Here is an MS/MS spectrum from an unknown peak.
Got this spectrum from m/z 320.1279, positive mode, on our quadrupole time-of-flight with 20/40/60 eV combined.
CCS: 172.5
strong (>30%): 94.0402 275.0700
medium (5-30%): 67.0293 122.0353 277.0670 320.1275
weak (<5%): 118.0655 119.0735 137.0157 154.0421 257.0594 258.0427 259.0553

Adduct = [M+H]+
Formula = C15H18ClN5O
Name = 3-amino-N-[2-(2-chlorophenyl)-2-(dimethylamino)ethyl]pyrazine-2-carboxamide
Smiles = c1cccc(C(CNC(=O)c2nccnc2N)N(C)C)c1Cl
